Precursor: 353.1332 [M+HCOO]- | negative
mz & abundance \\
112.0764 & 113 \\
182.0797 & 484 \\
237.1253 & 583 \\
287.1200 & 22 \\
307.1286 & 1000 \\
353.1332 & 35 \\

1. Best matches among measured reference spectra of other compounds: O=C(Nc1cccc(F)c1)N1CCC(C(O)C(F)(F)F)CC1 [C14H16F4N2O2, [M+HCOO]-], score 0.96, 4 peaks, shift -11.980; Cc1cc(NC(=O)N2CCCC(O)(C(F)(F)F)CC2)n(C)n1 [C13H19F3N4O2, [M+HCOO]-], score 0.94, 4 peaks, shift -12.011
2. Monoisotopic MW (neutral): 308.1348
3. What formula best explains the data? C13H19F3N2O3
4. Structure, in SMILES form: O=C(NC1C2COCC21)N1CCCC(O)(C(F)(F)F)CC1
5. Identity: 4-hydroxy-N-[(1R,5S,6R)-3-oxabicyclo[3.1.0]hexan-6-yl]-4-(trifluoromethyl)azepane-1-carboxamide
6. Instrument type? Bruker timsTOF Pro 2
7. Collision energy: 20 eV
8. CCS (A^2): 174.5
